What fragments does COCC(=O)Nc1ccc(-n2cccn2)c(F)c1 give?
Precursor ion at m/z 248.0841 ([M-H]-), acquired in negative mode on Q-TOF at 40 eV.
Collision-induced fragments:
abundant (above 30% of base peak):
176.0615,155.0485
less abundant (5-30%):
248.0876,216.0615,182.0403,182.0370,182.0337,176.0667,156.0562
